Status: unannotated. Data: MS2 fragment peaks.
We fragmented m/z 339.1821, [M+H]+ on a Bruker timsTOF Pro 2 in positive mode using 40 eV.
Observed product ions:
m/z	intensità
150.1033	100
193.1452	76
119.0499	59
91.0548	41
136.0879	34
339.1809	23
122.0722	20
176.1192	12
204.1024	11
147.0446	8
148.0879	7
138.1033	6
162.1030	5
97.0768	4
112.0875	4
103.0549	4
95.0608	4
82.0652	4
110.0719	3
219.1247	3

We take [M+H]+, so the intact neutral weighs 339.1821 - 1.0073 = 338.1748 Da.
Taking C19H22N4O2 from the 38 candidates at 10 ppm (+1.6 ppm error, RDBE 11).
Here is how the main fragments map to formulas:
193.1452 C10H17N4+, loss of C9H6O2
150.1033 C8H12N3+, loss of C11H11NO2
136.0879 C7H10N3+, loss of C12H13NO2
119.0499 C8H7O+, loss of C11H16N4O
91.0548 C7H7+, loss of C12H16N4O2; benzyl/tropylium
Portions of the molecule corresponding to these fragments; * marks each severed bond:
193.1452 *N1CCCN(c2ccc(C)nn2)CC1
119.0499 *C1Cc2ccccc2O1
91.0548 *Cc1ccccc1*
Conclusion: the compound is Cc1ccc(N2CCCN(C(=O)C3Cc4ccccc4O3)CC2)nn1, formula C19H22N4O2.
